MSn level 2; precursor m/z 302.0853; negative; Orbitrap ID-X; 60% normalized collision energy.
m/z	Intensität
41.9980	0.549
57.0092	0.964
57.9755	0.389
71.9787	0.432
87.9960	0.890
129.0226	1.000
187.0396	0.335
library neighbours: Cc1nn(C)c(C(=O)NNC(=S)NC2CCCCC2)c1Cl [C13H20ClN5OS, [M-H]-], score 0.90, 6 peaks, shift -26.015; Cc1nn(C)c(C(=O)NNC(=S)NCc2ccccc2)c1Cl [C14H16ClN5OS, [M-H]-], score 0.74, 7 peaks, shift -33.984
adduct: [M-H]-
candidate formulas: C16H17NO3S (-1.1 ppm), C9H11F6N5 (+2.3 ppm), C9H17N7OS2 (-3.4 ppm); 24 CHNOPSFCl formulas within 5 ppm
formula: C16H17NO3S
smiles: O=C(Cc1ccsc1)NCC(O)c1ccc2c(c1)CCO2
